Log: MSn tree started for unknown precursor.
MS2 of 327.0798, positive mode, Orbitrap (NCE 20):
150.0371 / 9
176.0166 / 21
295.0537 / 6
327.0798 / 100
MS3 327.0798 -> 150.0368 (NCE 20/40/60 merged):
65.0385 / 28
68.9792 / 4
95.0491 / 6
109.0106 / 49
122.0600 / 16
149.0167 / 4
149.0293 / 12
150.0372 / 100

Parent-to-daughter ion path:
C17H15N2O3S+ -(C9H7NO3)-> C8H8NS+
- Precursor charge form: [M+H]+
- Which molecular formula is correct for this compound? C17H14N2O3S
- What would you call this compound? 4-[[(2-methyl-1,3-benzothiazol-6-yl)-oxomethyl]amino]benzoic acid methyl ester
- Best-matching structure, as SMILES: COC(=O)c1ccc(NC(=O)c2ccc3nc(C)sc3c2)cc1
